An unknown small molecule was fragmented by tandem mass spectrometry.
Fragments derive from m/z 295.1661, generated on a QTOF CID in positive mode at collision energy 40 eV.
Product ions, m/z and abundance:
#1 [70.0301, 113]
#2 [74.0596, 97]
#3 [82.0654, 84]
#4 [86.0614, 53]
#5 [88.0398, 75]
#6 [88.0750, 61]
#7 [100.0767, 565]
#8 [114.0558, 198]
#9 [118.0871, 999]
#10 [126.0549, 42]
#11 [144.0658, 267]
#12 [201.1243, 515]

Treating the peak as [M+H]+ leaves a neutral of 295.1661 - 1.0073 = 294.1588 Da.
Q: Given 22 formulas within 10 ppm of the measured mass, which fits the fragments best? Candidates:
C8H22N8O2S +0.6 ppm, 100%
C15H22N2O4 +2.9 ppm, 100%
C10H23ClN6O2 +5.9 ppm, 100%
C9H23N6O3P +6.5 ppm, 100%
Result: C15H22N2O4 (+2.9 ppm, RDBE 6). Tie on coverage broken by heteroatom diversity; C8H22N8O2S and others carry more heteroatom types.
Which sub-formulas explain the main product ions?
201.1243 C9H17N2O3+, loss of C6H6O
144.0658 C6H10NO3+, loss of C9H13NO
118.0871 C5H12NO2+, loss of C10H11NO2
114.0558 C5H8NO2+, loss of C10H15NO2
100.0767 C5H10NO+, loss of C10H13NO3; methylene-morpholinium
74.0596 C3H8NO+, loss of C12H15NO3
70.0301 C3H4NO+, loss of C12H19NO3
The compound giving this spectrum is 2-(hydroxymethyl)-N-(2-phenoxypropyl)morpholine-4-carboxamide, C15H22N2O4, SMILES CC(CNC(=O)N1CCOC(CO)C1)Oc1ccccc1.
